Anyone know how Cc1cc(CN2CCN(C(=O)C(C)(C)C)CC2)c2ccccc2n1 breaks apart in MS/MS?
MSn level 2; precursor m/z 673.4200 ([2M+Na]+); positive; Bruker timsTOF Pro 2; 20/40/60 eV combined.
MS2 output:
183.150 10 C10H19N2O+
348.204 100 C20H27N3NaO+
Ion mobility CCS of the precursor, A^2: 257.7
